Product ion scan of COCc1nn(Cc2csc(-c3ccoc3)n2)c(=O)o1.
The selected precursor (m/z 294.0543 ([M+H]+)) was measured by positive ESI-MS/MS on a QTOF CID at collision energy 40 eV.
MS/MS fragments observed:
#m/z  RA  Ion
70.9958  0.38
80.0501  0.05
94.0293  0.18
109.0112  0.04
151.0323  0.03
164.0168  1.00  C8H6NOS+
179.0277  0.04
189.0119  0.04
Collision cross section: 163.1
